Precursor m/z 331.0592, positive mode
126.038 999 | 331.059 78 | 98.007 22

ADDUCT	[M+H]+
FORMULA	C13H15FN2O3S2
PRECURSOR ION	C13H16FN2O3S2+
GROUPS	methoxy, sulfonamide, benzene ring, thiazole, aryl fluoride
SMILES	CCC(NS(=O)(=O)c1ccc(F)c(OC)c1)c1nccs1
INSTRUMENT	Bruker timsTOF Pro 2
COLLISION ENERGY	20 eV
CCS	170.7
